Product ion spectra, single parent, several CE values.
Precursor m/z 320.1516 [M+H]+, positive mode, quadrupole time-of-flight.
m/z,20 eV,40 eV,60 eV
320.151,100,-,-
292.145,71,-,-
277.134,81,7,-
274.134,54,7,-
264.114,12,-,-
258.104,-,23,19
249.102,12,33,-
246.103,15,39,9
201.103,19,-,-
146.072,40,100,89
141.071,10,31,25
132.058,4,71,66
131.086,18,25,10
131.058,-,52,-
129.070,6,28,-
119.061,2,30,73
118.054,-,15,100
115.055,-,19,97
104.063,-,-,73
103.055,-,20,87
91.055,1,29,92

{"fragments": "141.071 C11H9+, 131.086 C10H11+, 129.070 C10H9+, 115.055 C9H7+, 104.063 C8H8+, 103.055 C8H7+, 91.055 C7H7+", "formula": "C18H17N5O", "smiles": "c1ccc(-n2nnnc2N2CCC3(C2)OCc2ccccc23)cc1"}
